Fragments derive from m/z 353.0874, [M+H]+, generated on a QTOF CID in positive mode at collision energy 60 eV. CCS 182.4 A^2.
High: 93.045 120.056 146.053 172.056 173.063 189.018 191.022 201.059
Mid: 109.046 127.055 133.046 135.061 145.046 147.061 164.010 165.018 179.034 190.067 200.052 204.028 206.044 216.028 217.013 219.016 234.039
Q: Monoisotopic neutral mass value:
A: 352.0794
Q: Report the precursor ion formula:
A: C18H14FN4OS+
Q: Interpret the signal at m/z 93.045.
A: C5H5N2+
Q: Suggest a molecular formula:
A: C18H13FN4OS
Q: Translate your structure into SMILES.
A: Cc1ccnc(-c2nc3sc(C)c(-c4ccc(F)cc4)c3c(=O)[nH]2)n1
